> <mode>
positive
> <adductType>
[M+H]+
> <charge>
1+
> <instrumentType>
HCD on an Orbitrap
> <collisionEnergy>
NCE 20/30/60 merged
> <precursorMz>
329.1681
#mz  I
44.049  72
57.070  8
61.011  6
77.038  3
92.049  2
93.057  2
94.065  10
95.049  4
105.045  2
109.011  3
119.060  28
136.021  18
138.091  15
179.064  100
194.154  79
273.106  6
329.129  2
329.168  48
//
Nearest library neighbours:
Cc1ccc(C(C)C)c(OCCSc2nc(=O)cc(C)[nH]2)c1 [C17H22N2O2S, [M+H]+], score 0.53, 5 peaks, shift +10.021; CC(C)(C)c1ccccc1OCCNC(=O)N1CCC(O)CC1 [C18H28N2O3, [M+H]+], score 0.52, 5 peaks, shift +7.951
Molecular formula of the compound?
C19H24N2OS
Major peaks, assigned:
273.106 C15H17N2OS+; 194.154 C12H20NO+; 179.064 C9H11N2S+; 138.091 C8H12NO+; 136.021 C7H6NS+; 94.065 C6H8N+; 57.070 C4H9+; 44.049 C2H6N+
Functional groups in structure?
aniline nitrogen, benzene ring
Which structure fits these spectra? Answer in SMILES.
CC(C)(C)c1ccc(OCCNC(=S)Nc2ccccc2)cc1
